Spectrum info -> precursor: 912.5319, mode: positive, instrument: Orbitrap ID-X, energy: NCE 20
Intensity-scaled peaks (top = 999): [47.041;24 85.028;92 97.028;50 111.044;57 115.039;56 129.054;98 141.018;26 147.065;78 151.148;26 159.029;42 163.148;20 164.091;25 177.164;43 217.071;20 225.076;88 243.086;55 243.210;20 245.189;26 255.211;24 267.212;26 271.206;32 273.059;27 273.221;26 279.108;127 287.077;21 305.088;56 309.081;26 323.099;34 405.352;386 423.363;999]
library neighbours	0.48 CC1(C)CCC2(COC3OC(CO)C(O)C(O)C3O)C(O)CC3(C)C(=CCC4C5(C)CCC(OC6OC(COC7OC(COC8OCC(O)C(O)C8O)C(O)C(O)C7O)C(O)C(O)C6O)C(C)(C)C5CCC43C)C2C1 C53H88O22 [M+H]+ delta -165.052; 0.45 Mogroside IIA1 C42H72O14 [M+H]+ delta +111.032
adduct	[M+NH4]+
neutral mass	894.4977
formula	C47H74O16
fragments	423.363 C30H47O+; 405.352 C30H45+; 129.054 C6H9O3+
class	Lipids and lipid-like molecules > Prenol lipids > Terpene glycosides
groups	carboxylic acid; alcohol; glycoside
name	challenge-149
smiles	CC1OC(OC2C(O)C(C(=O)O)OC(OC3CCC4(C)C(CCC5(C)C4C=CC4=C6CC(C)(C)CC(O)C6(C)CCC45C)C3(C)C)C2OC2OCC(O)C(O)C2O)C(O)C(O)C1O
